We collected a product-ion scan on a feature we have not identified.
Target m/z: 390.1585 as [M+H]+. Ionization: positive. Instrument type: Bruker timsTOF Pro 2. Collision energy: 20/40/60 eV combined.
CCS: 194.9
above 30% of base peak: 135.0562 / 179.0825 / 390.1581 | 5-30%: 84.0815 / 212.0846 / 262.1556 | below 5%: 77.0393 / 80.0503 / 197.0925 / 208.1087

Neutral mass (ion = [M+H]+): 390.1585 - 1.0073 = 389.1512 Da.
Got 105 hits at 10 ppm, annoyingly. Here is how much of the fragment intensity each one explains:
C15H21F2N5O5 +0.4 ppm, 100%
C20H24ClN3O3 +1.6 ppm, 100%
C19H24N3O4P +2.0 ppm, 100%
Candidates C20H24ClN3O3 and C15H21F2N5O5 share identical fragment coverage; final call C20H24ClN3O3 (+1.6 ppm, RDBE 10).
Fragment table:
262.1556 C14H20N3O2+, loss of C6H5ClO
212.0846 C11H15ClNO+, loss of C9H10N2O2
208.1087 C10H14N3O2+, loss of C10H11ClO
84.0815 C5H10N+, loss of C15H15ClN2O3; tetrahydropyridinium (piperidine type)
Substructures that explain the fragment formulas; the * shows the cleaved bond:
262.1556 *C1CCN(C(=O)c2n[nH]c3c2CC(C)OC3C)CC1
212.0846 *N1CCC(Oc2ccccc2Cl)CC1
84.0815 *C1CCN(*)CC1
Structure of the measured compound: rac-4-(2-chlorophenoxy)-1-[(5R,7S)-5,7-dimethyl-1H,4H,5H,7H-pyrano[3,4-c]pyrazole-3-carbonyl]piperidine, C20H24ClN3O3, CC1Cc2c(C(=O)N3CCC(Oc4ccccc4Cl)CC3)n[nH]c2C(C)O1.
